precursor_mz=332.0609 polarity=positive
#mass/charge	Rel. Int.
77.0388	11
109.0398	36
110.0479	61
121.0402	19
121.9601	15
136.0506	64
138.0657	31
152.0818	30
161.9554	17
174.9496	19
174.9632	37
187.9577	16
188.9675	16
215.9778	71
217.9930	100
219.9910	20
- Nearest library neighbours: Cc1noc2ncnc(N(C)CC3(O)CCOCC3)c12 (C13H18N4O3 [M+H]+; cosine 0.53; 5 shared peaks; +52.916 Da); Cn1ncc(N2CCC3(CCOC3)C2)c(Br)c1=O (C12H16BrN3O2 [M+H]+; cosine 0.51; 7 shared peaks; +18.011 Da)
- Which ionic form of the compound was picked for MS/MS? [M+H]+
- State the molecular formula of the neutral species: C12H18BrN3O3
- Peak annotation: 217.9930 C6H9BrN3O+, 215.9778 C6H7BrN3O+, 152.0818 C7H10N3O+, 138.0657 C6H8N3O+, 136.0506 C6H6N3O+, 121.0402 C6H5N2O+, 110.0479 C5H6N2O+, 109.0398 C5H5N2O+
- Which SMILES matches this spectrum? CN(CC1(O)CCOCC1)c1cnn(C)c(=O)c1Br
- Instrument: Bruker timsTOF Pro 2
- CE: 60 eV
- Collision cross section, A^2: 162.1
